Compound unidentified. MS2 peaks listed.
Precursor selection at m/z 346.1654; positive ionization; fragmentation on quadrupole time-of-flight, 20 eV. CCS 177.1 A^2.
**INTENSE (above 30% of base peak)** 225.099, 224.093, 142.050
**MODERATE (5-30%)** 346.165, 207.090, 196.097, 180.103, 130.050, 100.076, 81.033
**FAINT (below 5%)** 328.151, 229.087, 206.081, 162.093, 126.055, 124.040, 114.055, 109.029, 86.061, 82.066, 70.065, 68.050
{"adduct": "[M+H]+", "precursor_ion": "C19H24NO5+", "formula": "C19H23NO5", "groups": "amide; alcohol; benzene ring; pyrrolidine; furan", "smiles": "O=C(c1ccc(COc2ccc(C)cc2C)o1)N1CC(O)CC1CO"}
